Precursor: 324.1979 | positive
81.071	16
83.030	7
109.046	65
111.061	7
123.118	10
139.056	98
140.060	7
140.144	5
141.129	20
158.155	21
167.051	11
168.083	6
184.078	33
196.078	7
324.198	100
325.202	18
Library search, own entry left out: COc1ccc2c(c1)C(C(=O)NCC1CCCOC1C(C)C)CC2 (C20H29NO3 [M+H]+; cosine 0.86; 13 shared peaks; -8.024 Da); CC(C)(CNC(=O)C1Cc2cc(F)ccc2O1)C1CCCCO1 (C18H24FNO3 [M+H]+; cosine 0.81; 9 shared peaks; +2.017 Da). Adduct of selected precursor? [M+H]+. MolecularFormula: C18H26FNO3. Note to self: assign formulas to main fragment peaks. 184.078 C9H11FNO2+; 158.155 C9H20NO+; 141.129 C9H17O+; 139.056 C8H8FO+; 109.046 C7H6F+. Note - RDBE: 6. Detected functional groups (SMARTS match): amide, methoxy, benzene ring, aryl fluoride. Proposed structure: COc1ccc(F)cc1CC(=O)NCC1CCCOC1C(C)C. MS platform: Bruker timsTOF Pro 2. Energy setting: 20/40/60 eV combined. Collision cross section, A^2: 175.4.
